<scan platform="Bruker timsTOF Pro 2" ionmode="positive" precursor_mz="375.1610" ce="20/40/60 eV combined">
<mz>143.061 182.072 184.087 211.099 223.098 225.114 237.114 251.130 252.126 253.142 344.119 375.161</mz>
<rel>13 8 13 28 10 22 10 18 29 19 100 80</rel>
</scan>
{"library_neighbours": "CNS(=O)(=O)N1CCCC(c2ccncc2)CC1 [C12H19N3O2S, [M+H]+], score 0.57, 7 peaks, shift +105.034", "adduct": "[M+H]+", "candidate_formulas": "C13H30N2O6S2 (-2.2 ppm), C17H22N6O2S (+3.3 ppm), C14H28F2N2O3S2 (+7.4 ppm), C22H22N4S (-7.5 ppm); 100 CHNOPSFCl formulas within 10 ppm", "formula": "C17H22N6O2S", "groups": "sulfonamide; benzene ring; piperidine; pyrazole; pyrimidine", "smiles": "CNS(=O)(=O)NC1CCN(c2nc3cc(C)nn3c3ccccc23)CC1"}
